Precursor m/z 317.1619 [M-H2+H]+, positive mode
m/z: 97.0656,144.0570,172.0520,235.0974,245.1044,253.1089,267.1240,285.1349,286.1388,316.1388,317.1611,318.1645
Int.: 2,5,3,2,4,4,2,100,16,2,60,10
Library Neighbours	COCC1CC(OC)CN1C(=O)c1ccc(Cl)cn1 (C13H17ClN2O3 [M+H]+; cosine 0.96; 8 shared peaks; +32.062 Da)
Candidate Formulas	C16H22N4O3 (+3.4 ppm), C13H26N4O3S (-7.2 ppm), C15H26O7 (+7.6 ppm), C16H25ClF2N2 (+8.9 ppm); 24 CHNOPSFCl formulas within 10 ppm
Formula	C16H22N4O3
Precursor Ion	C16H21N4O3+
Fragments	285.1349 C15H17N4O2+, 253.1089 C14H13N4O+, 144.0570 C8H6N3+
Smiles	CCc1onc(C)c1CNC(=O)c1n[nH]c2c1CC(C)OC2C
Instrument	Bruker timsTOF Pro 2
Collision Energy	20 eV
